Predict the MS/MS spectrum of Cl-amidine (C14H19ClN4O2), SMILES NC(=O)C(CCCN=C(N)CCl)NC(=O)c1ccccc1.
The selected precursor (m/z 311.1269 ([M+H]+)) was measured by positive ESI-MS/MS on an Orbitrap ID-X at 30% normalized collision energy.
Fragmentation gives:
MZ: 219.113 201.102 174.092 147.068 145.053 105.033 98.060 70.065
rel. int.: 1.00 0.17 0.17 0.33 0.47 0.48 0.42 0.34
ion: [C12H15N2O2+] [C12H13N2O+] [C11H12NO+] [C6H12ClN2+] [C6H10ClN2+] [C7H5O+] [C5H8NO+] [C4H8N+]
